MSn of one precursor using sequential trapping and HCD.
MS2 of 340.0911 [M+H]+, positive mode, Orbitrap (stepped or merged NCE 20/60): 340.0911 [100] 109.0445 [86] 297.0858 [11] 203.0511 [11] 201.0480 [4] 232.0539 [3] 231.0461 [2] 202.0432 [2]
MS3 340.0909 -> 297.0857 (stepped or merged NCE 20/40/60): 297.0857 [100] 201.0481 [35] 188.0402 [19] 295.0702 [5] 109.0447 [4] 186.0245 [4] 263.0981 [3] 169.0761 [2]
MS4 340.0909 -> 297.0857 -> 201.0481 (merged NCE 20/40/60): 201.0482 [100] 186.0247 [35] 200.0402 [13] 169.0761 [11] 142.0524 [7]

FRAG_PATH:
C18H15FN3OS+ -(CHNO)-> C17H14FN2S+
Formula	C18H14FN3OS
Smiles	Cc1cc(C)c2c(n1)sc1c(=O)n(Cc3ccc(F)cc3)cnc12
